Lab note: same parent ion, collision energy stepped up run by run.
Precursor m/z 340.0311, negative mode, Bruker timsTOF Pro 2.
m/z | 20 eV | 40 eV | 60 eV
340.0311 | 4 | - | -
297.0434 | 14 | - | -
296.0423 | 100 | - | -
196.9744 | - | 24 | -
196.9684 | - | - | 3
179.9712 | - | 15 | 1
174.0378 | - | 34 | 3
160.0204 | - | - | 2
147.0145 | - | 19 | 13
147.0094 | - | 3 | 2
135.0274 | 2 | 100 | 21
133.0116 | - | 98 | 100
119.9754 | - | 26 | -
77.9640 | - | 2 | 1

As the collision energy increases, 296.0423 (C13H14NO3S2-) gives way to 133.0116 (C8H5S-) as the dominant ion.
adduct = [M-H]-
fragments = 296.0423 C13H14NO3S2-, 196.9744 C8H5O2S2-, 179.9712 C8H4OS2-, 135.0274 C8H7S-, 133.0116 C8H5S-, 119.9754 C2H2NO3S-
formula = C14H15NO5S2
smiles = O=C(O)CC1COCCN1S(=O)(=O)c1csc2ccccc12
